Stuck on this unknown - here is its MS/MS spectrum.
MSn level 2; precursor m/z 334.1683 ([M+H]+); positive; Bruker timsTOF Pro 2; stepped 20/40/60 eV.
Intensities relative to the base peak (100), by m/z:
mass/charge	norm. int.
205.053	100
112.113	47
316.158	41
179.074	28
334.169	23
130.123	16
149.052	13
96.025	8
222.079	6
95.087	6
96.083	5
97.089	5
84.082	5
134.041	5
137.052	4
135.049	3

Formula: C16H20FN5O2
Best-matching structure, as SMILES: CC(C)(O)C1CCCN1C(=O)Nc1ccn(-c2ncccc2F)n1
